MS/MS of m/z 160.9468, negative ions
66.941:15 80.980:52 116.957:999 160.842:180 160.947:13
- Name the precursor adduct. [M-H]-
- Molecule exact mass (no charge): 161.9542
- what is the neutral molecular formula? C5H3ClO2S
- What's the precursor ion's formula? C5H2ClO2S-
- Deduced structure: c1c(Cl)csc1C(=O)O
- Instrument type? Orbitrap ID-X, MSn scans merged into one pseudo-MS2
- Collision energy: stepped or merged NCE 20/30/40/60
